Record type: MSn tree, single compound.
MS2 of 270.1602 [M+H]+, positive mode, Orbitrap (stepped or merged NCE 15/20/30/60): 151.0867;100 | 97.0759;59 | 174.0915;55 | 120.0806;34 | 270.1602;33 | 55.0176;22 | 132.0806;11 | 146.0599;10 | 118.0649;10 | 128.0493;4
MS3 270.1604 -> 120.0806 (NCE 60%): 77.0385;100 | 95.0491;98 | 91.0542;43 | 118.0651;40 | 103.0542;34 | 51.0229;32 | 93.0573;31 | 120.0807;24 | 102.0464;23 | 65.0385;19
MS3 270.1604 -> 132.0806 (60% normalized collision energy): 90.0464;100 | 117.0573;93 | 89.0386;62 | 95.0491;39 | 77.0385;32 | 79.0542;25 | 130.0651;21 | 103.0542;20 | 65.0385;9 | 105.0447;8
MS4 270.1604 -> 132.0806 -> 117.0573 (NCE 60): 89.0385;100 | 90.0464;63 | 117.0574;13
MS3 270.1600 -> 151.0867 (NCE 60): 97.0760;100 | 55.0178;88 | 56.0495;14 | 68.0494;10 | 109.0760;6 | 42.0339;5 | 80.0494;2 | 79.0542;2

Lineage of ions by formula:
C16H20N3O+ -(C8H10N2O)-> C8H10N+
C16H20N3O+ -(C7H10N2O)-> C9H10N+ -(CH3)-> C8H7N+
C16H20N3O+ -(C8H9N)-> C8H11N2O+
Elemental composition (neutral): C16H19N3O
Write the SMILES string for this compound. Cc1cc(C)n(CCC(=O)N2CCc3ccccc32)n1
